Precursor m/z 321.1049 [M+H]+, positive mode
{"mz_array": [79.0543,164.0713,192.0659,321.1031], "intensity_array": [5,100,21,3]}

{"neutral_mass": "320.0972", "candidate_formulas": "C16H14F2N2O3 (+1.2 ppm), C14H16F4N2S (+1.8 ppm), C9H11F3N8O2 (+6.0 ppm), C9H20O12 (+6.7 ppm); 71 CHNOPSFCl formulas within 10 ppm", "formula": "C16H14F2N2O3", "precursor_ion": "C16H15F2N2O3+", "smiles": "O=C(CN1C(=O)C2CC=CCC2C1=O)Nc1cc(F)ccc1F", "instrument": "Bruker timsTOF Pro 2", "collision_energy": "20 eV", "ccs": "171.2"}
